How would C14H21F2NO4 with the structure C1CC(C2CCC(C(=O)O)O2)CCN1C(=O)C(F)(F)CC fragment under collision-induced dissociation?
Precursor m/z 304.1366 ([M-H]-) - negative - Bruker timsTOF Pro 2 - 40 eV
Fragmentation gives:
major (above 30% of base peak) at m/z 122.042 [C4H6F2NO-], 123.081 [C8H11O-], 304.137 [C14H20F2NO4-].
moderate (5-30%) at m/z 102.037 [C4H5FNO-], 182.097, 202.104 [C13H13FN-], 242.136 [C13H18F2NO-], 286.127 [C14H18F2NO3-].
CCS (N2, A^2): 172.9
